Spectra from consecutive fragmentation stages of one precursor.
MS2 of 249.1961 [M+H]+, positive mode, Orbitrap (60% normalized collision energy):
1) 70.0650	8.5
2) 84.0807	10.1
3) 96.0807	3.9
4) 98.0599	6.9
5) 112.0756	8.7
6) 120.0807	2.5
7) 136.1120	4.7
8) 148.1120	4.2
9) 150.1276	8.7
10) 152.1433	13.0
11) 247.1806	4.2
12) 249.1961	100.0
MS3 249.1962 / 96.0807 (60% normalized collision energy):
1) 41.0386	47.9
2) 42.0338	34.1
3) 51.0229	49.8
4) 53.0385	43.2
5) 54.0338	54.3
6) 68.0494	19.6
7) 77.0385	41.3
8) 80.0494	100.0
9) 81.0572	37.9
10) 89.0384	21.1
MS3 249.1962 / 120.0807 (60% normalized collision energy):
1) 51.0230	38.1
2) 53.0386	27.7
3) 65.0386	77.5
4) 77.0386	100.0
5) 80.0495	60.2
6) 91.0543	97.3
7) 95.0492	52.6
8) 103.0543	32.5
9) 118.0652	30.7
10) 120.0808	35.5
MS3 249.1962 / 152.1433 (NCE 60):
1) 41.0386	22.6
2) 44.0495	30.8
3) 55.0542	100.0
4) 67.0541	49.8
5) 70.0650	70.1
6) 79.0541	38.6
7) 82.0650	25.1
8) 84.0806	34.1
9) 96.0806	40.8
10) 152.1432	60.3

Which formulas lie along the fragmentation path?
C15H25N2O+, minus C9H15NO gives C6H10N+
C15H25N2O+, minus C7H15NO gives C8H10N+
C15H25N2O+, minus C5H7NO gives C10H18N+
State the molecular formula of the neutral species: C15H24N2O
What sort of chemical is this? Alkaloids and derivatives > Lupin alkaloids > Matrine alkaloids
Which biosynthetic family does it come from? Alkaloids > Lysine alkaloids
Elucidated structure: O=C1CCCC2C3CCCN4CCCC(CN12)C34
Name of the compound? Sophoridine
Reported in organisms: Sophora flavescens, Sophora alopecuroides, Sophora tonkinensis, among others
